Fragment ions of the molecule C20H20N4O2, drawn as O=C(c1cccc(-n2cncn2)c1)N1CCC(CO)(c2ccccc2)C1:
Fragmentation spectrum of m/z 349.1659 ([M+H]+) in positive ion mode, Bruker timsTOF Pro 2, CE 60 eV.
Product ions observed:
dominant, 30-100%: 90.034, 117.045, 144.056
intermediate, 5-30%: 89.039, 91.054, 145.041, 172.051, 201.078
minor, 0-5%: 63.023, 75.023, 128.064
Collision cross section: 187.0
